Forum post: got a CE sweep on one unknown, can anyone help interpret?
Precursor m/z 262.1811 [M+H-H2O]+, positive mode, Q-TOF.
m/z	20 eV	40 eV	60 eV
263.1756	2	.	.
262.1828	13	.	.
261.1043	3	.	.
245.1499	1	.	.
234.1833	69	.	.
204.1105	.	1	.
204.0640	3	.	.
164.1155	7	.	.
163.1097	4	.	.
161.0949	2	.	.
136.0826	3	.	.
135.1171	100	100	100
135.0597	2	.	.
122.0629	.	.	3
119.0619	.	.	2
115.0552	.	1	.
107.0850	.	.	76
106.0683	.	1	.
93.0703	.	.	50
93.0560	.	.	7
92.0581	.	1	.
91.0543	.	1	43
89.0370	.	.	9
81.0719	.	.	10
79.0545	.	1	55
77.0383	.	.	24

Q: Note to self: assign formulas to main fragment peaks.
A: 135.1171 C10H15+; 107.0850 C8H11+; 93.0703 C7H9+; 79.0545 C6H7+
Q: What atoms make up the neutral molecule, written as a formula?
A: C16H25NO3
Q: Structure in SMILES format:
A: CC(C)C(NC(=O)C12CC3CC(CC(C3)C1)C2)C(=O)O
